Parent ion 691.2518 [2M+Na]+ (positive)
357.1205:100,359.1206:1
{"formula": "C15H19ClN6O", "instrument": "Bruker timsTOF Pro 2", "collision_energy": "20 eV", "ccs": "254.7"}
